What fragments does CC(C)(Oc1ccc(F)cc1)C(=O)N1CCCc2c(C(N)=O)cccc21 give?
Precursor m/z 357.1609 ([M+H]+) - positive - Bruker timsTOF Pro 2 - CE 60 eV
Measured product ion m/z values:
[117.058, 15%]|[118.066, 15%]|[130.066, 26%]|[131.073, 48%]|[132.081, 19%]|[144.081, 11%]|[146.097, 100%]|[174.129, 12%]
CCS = 184.8
